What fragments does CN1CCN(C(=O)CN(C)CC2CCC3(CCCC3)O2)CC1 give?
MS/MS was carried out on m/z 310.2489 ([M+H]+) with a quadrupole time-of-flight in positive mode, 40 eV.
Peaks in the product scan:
mass  I(rel)
182.1546  100
121.1016  12
164.1437  12
93.0705  11
95.0859  8
100.0760  7
79.0545  7
91.0545  4
81.0702  4
70.0655  4
84.0812  3
119.0860  3
133.1017  3
101.1079  2
137.0966  2
CCS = 178.3
